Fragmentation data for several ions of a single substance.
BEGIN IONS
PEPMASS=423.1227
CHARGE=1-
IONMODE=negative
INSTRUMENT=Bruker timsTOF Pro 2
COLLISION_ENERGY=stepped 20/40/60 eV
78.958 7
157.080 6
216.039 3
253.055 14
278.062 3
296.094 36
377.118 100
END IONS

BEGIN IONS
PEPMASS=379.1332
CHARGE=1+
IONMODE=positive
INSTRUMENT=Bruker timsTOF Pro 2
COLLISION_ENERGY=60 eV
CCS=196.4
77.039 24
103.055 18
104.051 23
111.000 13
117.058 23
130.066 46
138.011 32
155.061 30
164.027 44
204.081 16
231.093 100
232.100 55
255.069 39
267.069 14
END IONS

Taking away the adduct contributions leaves 378.1245 from 423.1227 as [M+HCOO]-; 378.1259 from 379.1332 as [M+H]+.
Formula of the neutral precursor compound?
C21H19ClN4O
Propose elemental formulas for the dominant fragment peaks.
from the [M+HCOO]- precursor, 377.118 C21H18ClN4O-; 296.094 C17H15ClN3-; 253.055 C15H10ClN2-
Compound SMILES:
C#CCNC(=O)N(C)Cc1cn(-c2ccccc2)nc1-c1ccc(Cl)cc1
